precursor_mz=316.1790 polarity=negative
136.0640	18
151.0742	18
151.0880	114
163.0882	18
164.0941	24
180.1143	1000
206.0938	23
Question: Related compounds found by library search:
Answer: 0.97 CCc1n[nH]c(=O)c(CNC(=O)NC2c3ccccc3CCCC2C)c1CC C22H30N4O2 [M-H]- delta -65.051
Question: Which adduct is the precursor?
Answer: [M-H]-
Question: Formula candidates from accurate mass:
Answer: C16H23N5O2 (+3.5 ppm), C10H25F2N5O4 (-3.7 ppm), C16H31NOS2 (+4.9 ppm), C13H27ClF3N3 (+5.4 ppm), C11H21F2N9 (-8.0 ppm); 16 CHNOPSFCl formulas within 10 ppm
Question: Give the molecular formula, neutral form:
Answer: C16H23N5O2
Question: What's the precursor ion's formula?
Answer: C16H22N5O2-
Question: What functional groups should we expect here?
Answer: urea
Question: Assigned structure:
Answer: C(C)c1n[nH]c(=O)c(CNC(=O)NCCn2cccc2)c1CC
Question: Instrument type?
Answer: Bruker timsTOF Pro 2
Question: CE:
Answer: stepped 20/40/60 eV
Question: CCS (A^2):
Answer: 192.5
